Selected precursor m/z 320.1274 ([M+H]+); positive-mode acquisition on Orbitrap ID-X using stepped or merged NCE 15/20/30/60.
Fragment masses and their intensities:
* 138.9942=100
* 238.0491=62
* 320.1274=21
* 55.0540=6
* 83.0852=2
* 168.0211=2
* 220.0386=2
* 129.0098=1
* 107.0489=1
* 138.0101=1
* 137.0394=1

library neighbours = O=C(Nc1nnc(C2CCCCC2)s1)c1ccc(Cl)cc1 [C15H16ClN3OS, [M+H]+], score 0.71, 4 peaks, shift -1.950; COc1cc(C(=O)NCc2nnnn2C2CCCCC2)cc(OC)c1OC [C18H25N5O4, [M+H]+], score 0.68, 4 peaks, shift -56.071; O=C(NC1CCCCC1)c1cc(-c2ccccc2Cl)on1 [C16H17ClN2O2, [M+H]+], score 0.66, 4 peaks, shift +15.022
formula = C15H18ClN5O
smiles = O=C(NCc1nnnn1C1CCCCC1)c1ccccc1Cl
